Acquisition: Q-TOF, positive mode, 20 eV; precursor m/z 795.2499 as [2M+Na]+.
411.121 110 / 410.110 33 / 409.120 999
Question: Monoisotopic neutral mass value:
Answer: 386.1300
Question: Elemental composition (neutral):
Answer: C20H22N2O4S
Question: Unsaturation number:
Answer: 11
